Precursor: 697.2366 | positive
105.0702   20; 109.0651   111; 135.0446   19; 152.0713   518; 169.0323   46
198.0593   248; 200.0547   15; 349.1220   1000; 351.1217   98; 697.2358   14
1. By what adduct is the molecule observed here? [2M+H]+
2. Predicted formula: C17H20N2O4S
3. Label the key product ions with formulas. 198.0593 C9H12NO2S+; 169.0323 C8H9O2S+; 152.0713 C8H10NO2+; 109.0651 C7H9O+
4. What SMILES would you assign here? c1(C)ccc(C(=O)NC(C)c2cccc(S(=O)(=O)NC)c2)cc1O
5. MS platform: Bruker timsTOF Pro 2
6. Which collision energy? 20/40/60 eV combined
7. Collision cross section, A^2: 242.4
